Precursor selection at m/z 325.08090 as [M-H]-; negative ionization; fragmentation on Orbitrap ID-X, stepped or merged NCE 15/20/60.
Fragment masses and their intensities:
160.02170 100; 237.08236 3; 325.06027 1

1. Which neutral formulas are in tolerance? C18H15FN2OS (-2.3 ppm), C11H12F2N8S (+2.5 ppm), C12H20ClF5S (-3.9 ppm); 42 CHNOPSFCl formulas within 5 ppm
2. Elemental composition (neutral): C18H15FN2OS
3. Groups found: amide; thioether; benzene ring; pyridine; aryl fluoride
4. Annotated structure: O=C(CCSc1ccc2ccccc2n1)Nc1ccc(F)cc1
